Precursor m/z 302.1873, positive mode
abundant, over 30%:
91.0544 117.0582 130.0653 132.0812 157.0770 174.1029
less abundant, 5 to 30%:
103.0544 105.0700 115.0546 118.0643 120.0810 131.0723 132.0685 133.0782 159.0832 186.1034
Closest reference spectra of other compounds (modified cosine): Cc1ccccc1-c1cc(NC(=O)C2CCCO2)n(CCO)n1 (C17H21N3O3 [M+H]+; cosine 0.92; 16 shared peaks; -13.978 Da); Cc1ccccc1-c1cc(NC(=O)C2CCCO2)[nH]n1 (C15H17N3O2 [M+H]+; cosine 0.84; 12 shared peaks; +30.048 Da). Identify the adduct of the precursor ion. [M+H]+. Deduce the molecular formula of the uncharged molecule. C17H23N3O2. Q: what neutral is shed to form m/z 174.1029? C7H12O2. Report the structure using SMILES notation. Cc1ccccc1-c1cc(NC(=O)CC(C)C)n(CCO)n1. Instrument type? Bruker timsTOF Pro 2. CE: 60 eV. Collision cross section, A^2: 178.7.
